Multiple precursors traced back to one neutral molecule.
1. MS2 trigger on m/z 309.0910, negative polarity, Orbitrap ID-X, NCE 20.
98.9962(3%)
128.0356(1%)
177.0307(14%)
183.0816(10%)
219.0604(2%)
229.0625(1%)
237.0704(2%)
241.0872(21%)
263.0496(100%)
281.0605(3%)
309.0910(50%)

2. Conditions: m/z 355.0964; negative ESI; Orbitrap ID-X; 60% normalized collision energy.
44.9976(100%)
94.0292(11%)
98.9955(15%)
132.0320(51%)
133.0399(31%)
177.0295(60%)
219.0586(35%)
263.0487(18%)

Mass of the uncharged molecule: 310.0983 from 309.0910 as [M-H]-; 310.0982 from 355.0964 as [M+HCOO]-.
State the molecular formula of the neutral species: C14H18N2O4S. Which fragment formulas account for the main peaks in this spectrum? from the [M+HCOO]- precursor, 263.0487 C12H11N2O3S-, 94.0292 C5H4NO-, 44.9976 CHO2-. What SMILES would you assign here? CCOC(=O)CNC(=O)c1ccnc(OC2CCSC2)c1.
